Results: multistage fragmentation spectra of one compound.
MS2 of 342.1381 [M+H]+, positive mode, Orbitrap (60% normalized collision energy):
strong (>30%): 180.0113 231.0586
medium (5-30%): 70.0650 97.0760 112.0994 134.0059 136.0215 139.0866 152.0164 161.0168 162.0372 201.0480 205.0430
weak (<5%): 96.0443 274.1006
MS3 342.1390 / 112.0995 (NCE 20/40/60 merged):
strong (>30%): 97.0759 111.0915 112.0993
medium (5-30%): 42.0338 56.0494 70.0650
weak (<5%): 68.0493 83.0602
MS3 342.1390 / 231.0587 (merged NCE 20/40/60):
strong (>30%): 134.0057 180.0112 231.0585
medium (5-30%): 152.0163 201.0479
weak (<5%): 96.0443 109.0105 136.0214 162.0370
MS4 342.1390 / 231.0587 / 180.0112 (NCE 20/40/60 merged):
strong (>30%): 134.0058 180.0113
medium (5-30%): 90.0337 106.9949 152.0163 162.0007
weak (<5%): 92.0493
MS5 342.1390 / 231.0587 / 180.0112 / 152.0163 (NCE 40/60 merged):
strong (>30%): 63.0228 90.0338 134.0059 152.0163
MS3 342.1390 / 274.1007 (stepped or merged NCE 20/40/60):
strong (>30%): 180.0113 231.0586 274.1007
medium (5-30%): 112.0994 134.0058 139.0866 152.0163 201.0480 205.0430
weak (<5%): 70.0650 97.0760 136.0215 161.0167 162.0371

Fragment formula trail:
C17H20N5OS+, minus C11H8N3OS gives C6H12N2+
C17H20N5OS+, minus C5H9N3 gives C12H11N2OS+
C17H20N5OS+, minus C3H4N2 gives C14H16N3OS+
Composition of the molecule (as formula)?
C17H19N5OS
Structural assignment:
O=C(c1nc2ccccc2s1)N1CCN(CCn2cccn2)CC1
